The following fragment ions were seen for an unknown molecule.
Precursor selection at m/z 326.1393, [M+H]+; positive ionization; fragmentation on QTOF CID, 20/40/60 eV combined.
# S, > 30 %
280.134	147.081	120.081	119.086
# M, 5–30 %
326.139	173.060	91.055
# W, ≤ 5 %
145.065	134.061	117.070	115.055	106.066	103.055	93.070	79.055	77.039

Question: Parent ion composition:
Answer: C19H20NO4+
Question: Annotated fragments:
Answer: 280.134 C18H18NO2+; 147.081 C10H11O+; 120.081 C8H10N+; 119.086 C9H11+; 91.055 C7H7+
Question: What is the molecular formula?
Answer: C19H19NO4
Question: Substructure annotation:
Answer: carboxylic acid; amide; benzene ring
Question: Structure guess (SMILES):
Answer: Cc1cc2c(cc1C)C(C(=O)Nc1cccc(CC(=O)O)c1)CO2
